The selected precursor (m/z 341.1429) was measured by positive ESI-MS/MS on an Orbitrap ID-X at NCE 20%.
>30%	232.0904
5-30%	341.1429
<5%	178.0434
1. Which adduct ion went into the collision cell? [M+H]+
2. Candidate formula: C18H20N4OS
3. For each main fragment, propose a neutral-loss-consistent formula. 232.0904 C12H14N3S+
4. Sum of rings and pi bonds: 11
5. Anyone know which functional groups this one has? pyridine, piperidine, thiophene, pyrimidine
6. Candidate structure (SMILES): Cc1cccc(OCC2CCCN(c3ncnc4ccsc34)C2)n1
